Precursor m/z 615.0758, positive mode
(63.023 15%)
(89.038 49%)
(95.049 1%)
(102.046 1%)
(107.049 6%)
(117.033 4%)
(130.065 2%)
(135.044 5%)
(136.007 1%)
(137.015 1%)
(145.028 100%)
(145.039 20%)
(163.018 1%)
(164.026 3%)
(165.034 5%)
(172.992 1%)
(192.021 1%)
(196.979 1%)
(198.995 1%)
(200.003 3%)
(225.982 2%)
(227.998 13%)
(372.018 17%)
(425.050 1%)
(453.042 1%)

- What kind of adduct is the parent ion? [M+H]+
- Neutral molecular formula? C29H24Cl2N2O7S
- Give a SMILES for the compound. O=C(c1ccc2ccoc2c1)N1CCc2c(cc(Cl)c(C(=O)NC(Cc3cccc(S(C)(=O)=O)c3)C(=O)O)c2Cl)C1
- Name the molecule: Lifitegrast
- MS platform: Orbitrap ID-X, MSn scans merged into one pseudo-MS2
- CE: stepped or merged NCE 20/30/40/60
